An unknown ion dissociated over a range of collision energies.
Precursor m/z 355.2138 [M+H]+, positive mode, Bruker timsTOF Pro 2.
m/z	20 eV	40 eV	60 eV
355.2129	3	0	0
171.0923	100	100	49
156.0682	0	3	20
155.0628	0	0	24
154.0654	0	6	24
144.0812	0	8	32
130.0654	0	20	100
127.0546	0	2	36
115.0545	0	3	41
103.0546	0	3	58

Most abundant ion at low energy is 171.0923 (C11H11N2+); at high energy it is 130.0654 (C9H8N+).
Major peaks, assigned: 171.0923 C11H11N2+; 156.0682 C10H8N2+; 154.0654 C11H8N+; 130.0654 C9H8N+
Assigned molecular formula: C20H26N4O2
Assigned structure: Cn1cc(CN2CCN(C(=O)C3CCCO3)CC2)c(-c2ccccc2)n1
